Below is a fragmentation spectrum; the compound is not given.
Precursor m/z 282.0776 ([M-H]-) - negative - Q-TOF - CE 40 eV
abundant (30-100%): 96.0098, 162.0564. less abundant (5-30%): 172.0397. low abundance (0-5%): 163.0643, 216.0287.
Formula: C16H13NO4. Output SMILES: O=C(O)c1cccc(N2C(=O)C3C4C=CC(C4)C3C2=O)c1.
